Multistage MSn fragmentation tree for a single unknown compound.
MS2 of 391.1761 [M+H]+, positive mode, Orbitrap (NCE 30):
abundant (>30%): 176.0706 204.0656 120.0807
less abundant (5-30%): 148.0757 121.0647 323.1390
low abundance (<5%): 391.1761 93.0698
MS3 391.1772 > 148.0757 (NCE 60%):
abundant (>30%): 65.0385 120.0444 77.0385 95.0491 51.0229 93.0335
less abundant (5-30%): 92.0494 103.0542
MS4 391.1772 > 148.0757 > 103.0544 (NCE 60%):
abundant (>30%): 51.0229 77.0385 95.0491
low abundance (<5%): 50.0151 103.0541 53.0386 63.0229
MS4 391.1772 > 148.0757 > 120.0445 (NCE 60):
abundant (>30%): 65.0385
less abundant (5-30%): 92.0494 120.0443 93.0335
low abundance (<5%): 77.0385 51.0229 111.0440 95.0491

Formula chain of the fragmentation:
C22H23N4O3+ -(C13H13N3O2)-> C9H10NO+ -(CH3NO)-> C8H7+
C22H23N4O3+ -(C13H13N3O2)-> C9H10NO+ -(C2H4)-> C7H6NO+
Which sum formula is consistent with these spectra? C22H22N4O3
Top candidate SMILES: CC1Oc2ccccc2N(CC(=O)NCc2ccccc2Cn2ccnc2)C1=O
